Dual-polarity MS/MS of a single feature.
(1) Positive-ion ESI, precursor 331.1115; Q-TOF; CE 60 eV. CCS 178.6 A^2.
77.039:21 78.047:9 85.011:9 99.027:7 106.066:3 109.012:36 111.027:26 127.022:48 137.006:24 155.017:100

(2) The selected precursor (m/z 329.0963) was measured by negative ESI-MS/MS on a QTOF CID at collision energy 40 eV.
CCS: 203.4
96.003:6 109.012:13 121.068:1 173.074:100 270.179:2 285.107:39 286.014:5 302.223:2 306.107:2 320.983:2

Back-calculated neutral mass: 330.1042 from 331.1115 as [M+H]+, 330.1036 from 329.0963 as [M-H]-.
- Top-ranked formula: C17H18N2O3S
- Major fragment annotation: from the [M+H]+ precursor, 155.017 C7H7O2S+, 137.006 C7H5OS+, 127.022 C6H7OS+, 111.027 C6H7S+, 109.012 C6H5S+
- SMILES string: C(=O)(O)c1cc(CN2CCNC(=O)C2c2ccccc2)c(C)s1
